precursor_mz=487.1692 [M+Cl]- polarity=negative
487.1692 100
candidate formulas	C23H34ClN2O3P (+0.5 ppm), C13H29N10O6P (-2.5 ppm), C24H30F2O6 (-2.8 ppm), C17H36ClF2N2O5P (-4.5 ppm); 99 CHNOPSFCl formulas within 5 ppm
formula	C24H30F2O6
precursor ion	C24H30ClF2O6-
instrument	Orbitrap ID-X
collision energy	stepped or merged NCE 20/30/60
